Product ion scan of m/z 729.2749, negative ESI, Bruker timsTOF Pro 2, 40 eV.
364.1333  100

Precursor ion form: [2M-H]-
Predicted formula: C17H23N3O4S
Which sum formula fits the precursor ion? C34H45N6O8S2-
Assign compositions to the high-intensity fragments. 364.1333 C17H22N3O4S-
